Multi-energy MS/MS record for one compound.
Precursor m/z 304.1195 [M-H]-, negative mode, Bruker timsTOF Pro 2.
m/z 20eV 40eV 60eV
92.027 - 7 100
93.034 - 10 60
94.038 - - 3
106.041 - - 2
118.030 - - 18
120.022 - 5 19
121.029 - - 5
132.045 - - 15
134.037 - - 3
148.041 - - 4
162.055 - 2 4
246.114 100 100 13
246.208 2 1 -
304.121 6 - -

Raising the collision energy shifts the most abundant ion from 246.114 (C14H16NO3-) to 92.027 (C6H4O-).
Fragments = 246.114 C14H16NO3-, 132.045 C8H6NO-, 120.022 C7H4O2-, 118.030 C7H4NO-, 93.034 C6H5O-, 92.027 C6H4O-
Formula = C16H19NO5
Smiles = O=C(O)COc1ccc(C(=O)N2CCOCC3(CC3)C2)cc1
